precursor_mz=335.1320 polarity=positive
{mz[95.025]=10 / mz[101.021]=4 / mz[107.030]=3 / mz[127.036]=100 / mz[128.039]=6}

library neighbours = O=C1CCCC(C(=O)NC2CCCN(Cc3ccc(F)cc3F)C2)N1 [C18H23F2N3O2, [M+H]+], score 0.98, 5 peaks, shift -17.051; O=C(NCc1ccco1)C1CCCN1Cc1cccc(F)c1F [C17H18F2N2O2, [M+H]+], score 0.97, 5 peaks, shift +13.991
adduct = [M+H]+
neutral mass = 334.1241
formula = C16H16F2N4O2
precursor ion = C16H17F2N4O2+
fragments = 127.036 C7H5F2+
smiles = O=C(NC1CCCN(Cc2ccc(F)cc2F)C1=O)c1cc[nH]n1
instrument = Bruker timsTOF Pro 2
collision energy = 60 eV
ccs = 174.0
